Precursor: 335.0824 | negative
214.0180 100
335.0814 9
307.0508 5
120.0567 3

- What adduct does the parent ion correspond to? [M-H]-
- Formula: C14H16N4O4S
- Assign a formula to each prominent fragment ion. 307.0508 C12H11N4O4S-, 214.0180 C8H8NO4S-, 120.0567 C6H6N3-
- Neutral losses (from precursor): C2H4 (ethylene) to 307.0508
- What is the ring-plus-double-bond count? 9
- Which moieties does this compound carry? ester; methoxy; sulfonamide; benzene ring
- Structural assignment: n1c[nH]c(C2(NS(=O)(=O)c3cccc(C(=O)OC)c3)CCC2)n1
- Instrument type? Bruker timsTOF Pro 2
- Which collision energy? 20 eV
- CCS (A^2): 175.3
